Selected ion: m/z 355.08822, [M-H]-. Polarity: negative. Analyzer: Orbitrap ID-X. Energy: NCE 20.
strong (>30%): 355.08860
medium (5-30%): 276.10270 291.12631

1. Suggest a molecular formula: C17H16N4O3S
2. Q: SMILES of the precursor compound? CS(=O)(=O)Cc1ccc(C(=O)Nc2cccc(-c3ncn[nH]3)c2)cc1
